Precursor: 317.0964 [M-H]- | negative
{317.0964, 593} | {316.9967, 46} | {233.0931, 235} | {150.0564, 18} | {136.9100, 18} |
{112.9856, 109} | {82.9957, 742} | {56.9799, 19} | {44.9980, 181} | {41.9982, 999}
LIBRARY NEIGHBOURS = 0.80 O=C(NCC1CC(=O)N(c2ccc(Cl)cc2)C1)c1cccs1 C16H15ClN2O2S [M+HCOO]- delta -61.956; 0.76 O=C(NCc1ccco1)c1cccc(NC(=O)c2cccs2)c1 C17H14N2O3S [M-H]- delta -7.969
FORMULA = C16H18N2O3S
FRAGMENTS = 233.0931 C12H13N2O3-; 82.9957 C4H3S-; 41.9982 CNO-
DIAGNOSTIC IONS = 41.9982 = cyanate
SMILES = COc1c(C)cccc1C(=O)NCCNC(=O)c1cccs1
INSTRUMENT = Orbitrap ID-X, MSn scans merged into one pseudo-MS2
COLLISION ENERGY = merged NCE 20/30/40/60
